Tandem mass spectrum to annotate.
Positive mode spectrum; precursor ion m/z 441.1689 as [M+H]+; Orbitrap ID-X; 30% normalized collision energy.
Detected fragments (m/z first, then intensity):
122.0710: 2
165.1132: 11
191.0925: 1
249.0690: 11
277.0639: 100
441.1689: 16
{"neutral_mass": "440.1631", "precursor_ion": "C21H25N6O3S+", "formula": "C21H24N6O3S", "groups": "amide, methoxy, aniline nitrogen, benzene ring, piperazine, thiazole, pyrimidine", "smiles": "n1c(CC(=O)N2CCN(c3ncccn3)CC2)csc1Nc1cc(OC)ccc1OC"}
